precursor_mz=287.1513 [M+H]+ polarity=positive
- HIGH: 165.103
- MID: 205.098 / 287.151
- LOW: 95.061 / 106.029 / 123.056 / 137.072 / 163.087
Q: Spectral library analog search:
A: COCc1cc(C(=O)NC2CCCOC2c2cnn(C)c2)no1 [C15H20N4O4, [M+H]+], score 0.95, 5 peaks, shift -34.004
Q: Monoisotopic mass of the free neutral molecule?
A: 286.1430
Q: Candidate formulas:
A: C12H19FN4O3 (-0.3 ppm), C15H18N4O2 (+3.7 ppm), C11H24ClFN2O3 (-6.7 ppm); 23 CHNOPSFCl formulas within 10 ppm
Q: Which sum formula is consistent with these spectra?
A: C15H18N4O2
Q: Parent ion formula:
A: C15H19N4O2+
Q: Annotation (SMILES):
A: Cn1cc(C2OCCCC2NC(=O)c2ccncc2)cn1
Q: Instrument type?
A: Bruker timsTOF Pro 2
Q: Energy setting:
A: 20 eV
